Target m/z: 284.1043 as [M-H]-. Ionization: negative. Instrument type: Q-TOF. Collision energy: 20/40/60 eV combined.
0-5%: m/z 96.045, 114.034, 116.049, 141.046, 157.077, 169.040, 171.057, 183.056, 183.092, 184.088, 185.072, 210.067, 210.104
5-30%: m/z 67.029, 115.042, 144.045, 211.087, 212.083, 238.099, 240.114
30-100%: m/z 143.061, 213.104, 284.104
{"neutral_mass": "285.1113", "formula": "C15H15N3O3", "name": "1-[3-(1H-pyrazol-1-yl)benzoyl]pyrrolidine-2-carboxylic acid", "smiles": "O=C(O)C1CCCN1C(=O)c1cccc(-n2cccn2)c1"}
